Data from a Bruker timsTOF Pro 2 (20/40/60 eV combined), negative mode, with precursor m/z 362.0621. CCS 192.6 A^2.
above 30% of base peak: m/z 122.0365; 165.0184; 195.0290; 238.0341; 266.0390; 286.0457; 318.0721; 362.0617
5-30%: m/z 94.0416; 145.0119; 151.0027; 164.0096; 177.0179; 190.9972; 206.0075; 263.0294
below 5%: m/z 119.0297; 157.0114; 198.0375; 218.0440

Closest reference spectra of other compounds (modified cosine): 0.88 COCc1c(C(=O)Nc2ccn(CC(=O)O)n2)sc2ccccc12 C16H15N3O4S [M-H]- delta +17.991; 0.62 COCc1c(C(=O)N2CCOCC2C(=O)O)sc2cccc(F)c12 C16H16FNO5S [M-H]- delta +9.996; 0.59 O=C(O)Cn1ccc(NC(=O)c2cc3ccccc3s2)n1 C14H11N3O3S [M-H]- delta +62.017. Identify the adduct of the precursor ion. [M-H]-. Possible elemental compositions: C16H14FN3O4S (+1.3 ppm), C16H17ClF3NOS (+6.1 ppm), C9H23ClN5O2PS2 (-7.0 ppm), C12H18Cl2F3N3O2 (-9.5 ppm); 125 CHNOPSFCl formulas within 10 ppm. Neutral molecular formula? C16H14FN3O4S. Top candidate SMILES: COCc1c(C(=O)Nc2ccn(CC(=O)O)n2)sc2cccc(F)c12. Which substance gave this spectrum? 2-{3-[4-fluoro-3-(methoxymethyl)-1-benzothiophene-2-amido]-1H-pyrazol-1-yl}acetic acid.
